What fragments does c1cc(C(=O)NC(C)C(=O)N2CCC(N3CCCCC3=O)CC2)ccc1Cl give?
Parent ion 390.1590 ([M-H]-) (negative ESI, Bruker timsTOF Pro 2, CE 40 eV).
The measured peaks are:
big peaks, over 30%	208.0173, 164.0267, 111.0009, 180.0209
mid-size peaks, 5 to 30%	98.0612, 164.9991, 390.1603, 149.0057
CCS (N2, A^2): 191.7
